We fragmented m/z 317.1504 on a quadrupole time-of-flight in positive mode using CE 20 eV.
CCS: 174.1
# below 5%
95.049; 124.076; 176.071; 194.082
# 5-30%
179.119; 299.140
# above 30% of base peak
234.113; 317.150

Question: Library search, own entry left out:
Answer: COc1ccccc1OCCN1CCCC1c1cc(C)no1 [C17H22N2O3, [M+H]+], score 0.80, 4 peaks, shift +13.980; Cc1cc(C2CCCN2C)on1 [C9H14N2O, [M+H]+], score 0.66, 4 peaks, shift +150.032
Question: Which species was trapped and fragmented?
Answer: [M+H]+
Question: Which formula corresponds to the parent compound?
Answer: C17H20N2O4
Question: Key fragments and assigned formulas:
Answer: 299.140 C17H19N2O3+; 234.113 C13H16NO3+; 179.119 C10H15N2O+
Question: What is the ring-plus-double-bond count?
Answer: 9
Question: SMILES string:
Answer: Cc1cc(C2CCCN2CCOc2cccc(C(=O)O)c2)on1
